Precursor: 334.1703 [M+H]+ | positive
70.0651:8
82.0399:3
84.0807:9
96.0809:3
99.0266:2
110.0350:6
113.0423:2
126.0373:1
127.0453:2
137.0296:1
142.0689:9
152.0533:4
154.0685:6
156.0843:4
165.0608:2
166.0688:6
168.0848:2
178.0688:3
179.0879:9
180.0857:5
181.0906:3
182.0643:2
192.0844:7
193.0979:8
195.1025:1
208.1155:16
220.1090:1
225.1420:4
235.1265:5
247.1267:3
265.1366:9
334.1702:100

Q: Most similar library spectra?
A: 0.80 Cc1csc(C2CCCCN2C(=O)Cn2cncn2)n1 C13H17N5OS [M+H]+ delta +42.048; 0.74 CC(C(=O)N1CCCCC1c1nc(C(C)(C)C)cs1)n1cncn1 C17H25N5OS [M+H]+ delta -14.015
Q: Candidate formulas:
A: C16H23N5OS (+2.1 ppm), C15H27NO5S (+6.1 ppm), C18H24ClN3O (+6.7 ppm), C16H20FN5O2 (+8.8 ppm); 33 CHNOPSFCl formulas within 10 ppm
Q: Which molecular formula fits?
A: C16H23N5OS
Q: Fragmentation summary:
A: 265.1366 C14H21N2OS+; 208.1155 C12H18NS+; 192.0844 C11H14NS+; 179.0879 C11H15S+; 166.0688 C9H12NS+; 142.0689 C7H12NS+; 84.0807 C5H10N+; 70.0651 C4H8N+
Q: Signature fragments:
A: 84.0807 = tetrahydropyridinium (piperidine type)
Q: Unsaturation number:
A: 8
Q: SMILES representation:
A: n1cnn(CC(=O)N2CCCCC2c2nc(C(C)(C)C)cs2)c1
Q: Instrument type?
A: Bruker timsTOF Pro 2
Q: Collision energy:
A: stepped 20/40/60 eV
Q: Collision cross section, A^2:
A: 173.6
